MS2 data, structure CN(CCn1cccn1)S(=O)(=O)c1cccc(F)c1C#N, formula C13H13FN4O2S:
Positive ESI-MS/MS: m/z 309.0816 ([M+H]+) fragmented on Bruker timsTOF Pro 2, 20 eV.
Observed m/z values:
- TALL (30-100%): 241.0448 [C10H10FN2O2S+] 309.0821 [C13H14FN4O2S+]
- MEDIUM (5-30%): 183.9871 [C7H3FNO2S+] 243.0420
Collision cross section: 159.3
